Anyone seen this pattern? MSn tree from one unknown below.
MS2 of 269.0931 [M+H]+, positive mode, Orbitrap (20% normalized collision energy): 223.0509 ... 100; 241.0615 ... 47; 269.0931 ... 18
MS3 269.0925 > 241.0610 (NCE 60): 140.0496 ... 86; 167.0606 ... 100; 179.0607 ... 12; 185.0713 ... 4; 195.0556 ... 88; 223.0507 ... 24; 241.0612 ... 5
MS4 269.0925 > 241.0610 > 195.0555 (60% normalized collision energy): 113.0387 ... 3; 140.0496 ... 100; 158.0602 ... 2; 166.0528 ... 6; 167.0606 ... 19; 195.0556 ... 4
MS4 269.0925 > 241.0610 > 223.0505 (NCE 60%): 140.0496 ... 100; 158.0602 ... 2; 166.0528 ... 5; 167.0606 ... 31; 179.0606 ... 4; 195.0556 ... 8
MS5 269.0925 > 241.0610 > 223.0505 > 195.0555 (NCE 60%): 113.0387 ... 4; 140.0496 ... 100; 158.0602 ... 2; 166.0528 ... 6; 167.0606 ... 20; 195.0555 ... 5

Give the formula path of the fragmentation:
C15H13N2O3+ -(C2H4)-> C13H9N2O3+ -(CH2O2)-> C12H7N2O+
C15H13N2O3+ -(C2H4)-> C13H9N2O3+ -(H2O)-> C13H7N2O2+ -(CO)-> C12H7N2O+
Formula: C15H12N2O3
Smiles: CCOC(=O)c1c[nH]c2c(ccc3cccnc32)c1=O
